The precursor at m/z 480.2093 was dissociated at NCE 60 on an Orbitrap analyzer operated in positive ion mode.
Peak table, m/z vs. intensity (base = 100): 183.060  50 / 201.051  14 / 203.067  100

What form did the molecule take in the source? [M+H]+
What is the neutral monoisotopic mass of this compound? 479.2020
The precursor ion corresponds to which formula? C27H28F2N3O3+
MS2 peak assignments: 203.067 C13H9F2+, 201.051 C13H7F2+, 183.060 C13H8F+
Assign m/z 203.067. C13H9F2+
Identify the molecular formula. C27H27F2N3O3
Report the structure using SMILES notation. COC(=O)c1ccccc1NC(=O)CN1CCN(C(c2ccc(F)cc2)c2ccc(F)cc2)CC1
